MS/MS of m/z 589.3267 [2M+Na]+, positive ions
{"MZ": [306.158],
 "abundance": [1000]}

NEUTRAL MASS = 283.1685
FORMULA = C17H21N3O
PRECURSOR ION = C34H42N6NaO2+
INSTRUMENT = Bruker timsTOF Pro 2
COLLISION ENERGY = 20/40/60 eV combined
CCS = 257.3
